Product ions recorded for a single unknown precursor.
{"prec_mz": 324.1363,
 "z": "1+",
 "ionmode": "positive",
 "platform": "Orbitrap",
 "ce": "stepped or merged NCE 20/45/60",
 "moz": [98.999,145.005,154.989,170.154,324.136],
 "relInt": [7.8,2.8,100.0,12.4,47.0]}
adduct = [M+H]+
neutral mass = 323.1288
precursor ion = C17H23ClNO3+
fragments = 170.154 C10H20NO+, 154.989 C7H4ClO2+, 98.999 C5H4Cl+
formula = C17H22ClNO3
rdbe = 7
groups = amide; phenol; benzene ring; piperidine; aryl chloride
smiles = O=C(c1ccc(O)c(Cl)c1)N1CCC(C2CCOCC2)CC1
